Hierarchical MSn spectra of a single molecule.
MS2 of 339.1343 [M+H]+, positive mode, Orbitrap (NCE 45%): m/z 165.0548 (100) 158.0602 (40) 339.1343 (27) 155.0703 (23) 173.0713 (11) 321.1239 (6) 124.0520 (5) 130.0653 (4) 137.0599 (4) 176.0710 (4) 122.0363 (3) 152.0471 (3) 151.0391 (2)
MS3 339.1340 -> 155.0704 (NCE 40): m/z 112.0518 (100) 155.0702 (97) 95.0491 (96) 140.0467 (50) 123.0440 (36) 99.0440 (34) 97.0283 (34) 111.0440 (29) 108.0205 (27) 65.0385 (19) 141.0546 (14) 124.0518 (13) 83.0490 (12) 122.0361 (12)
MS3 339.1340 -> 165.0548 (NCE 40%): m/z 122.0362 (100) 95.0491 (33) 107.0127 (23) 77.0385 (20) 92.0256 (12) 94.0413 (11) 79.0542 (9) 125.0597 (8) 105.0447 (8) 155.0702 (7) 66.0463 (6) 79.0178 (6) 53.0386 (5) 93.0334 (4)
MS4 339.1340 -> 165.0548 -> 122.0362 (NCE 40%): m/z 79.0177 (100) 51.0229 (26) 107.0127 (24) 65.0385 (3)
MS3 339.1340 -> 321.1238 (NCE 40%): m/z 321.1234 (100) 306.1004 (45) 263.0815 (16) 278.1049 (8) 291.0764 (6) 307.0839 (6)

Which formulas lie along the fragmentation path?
C19H19N2O4+ -(C10H10N2O)-> C9H9O3+ -(C2H3O)-> C7H6O2+
C19H19N2O4+ -(H2O)-> C19H17N2O3+
{"formula": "C19H18N2O4", "smiles": "COc1cc(OC)cc(C(=O)NCc2cncc(-c3ccco3)c2)c1"}
